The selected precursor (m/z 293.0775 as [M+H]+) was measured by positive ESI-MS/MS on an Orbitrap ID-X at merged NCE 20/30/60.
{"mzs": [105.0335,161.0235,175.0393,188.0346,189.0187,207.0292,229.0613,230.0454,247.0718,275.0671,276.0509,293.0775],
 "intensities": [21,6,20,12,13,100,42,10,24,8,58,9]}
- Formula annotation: C13H12N2O6
- Library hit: HADA
- SMILES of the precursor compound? NC(CNC(=O)c1cc2ccc(O)cc2oc1=O)C(=O)O
